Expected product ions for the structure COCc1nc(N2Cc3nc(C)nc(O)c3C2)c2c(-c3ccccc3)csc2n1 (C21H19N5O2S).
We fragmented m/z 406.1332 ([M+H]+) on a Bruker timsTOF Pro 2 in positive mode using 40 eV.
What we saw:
mz	intensity	ion
107.061	0.33	C6H7N2+
150.067	1.00	C7H8N3O+
184.022	0.08
185.028	0.06
225.049	0.57	C13H9N2S+
306.072	0.09
333.080	0.14
359.083	0.09
374.107	0.18	C20H16N5OS+
CCS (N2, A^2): 198.8
